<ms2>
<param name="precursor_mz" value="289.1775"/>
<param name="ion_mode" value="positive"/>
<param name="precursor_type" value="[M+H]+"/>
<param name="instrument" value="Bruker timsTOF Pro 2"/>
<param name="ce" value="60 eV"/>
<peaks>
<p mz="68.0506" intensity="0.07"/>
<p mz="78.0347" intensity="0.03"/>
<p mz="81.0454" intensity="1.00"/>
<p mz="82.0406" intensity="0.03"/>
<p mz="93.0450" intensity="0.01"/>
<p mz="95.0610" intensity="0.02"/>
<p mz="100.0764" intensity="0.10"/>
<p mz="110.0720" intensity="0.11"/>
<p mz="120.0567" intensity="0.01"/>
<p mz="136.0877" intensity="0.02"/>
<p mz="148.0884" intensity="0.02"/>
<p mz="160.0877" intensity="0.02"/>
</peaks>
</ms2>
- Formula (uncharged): C14H20N6O
- Present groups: methoxy; tertiary amine; pyrrolidine; pyrazole
- Output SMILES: COC1CC(c2nc(C3CC3)n[nH]2)N(Cc2ccn[nH]2)C1
- Identify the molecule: 3-cyclopropyl-5-[(2S,4R)-4-methoxy-1-[(1H-pyrazol-5-yl)methyl]pyrrolidin-2-yl]-1H-1,2,4-triazole
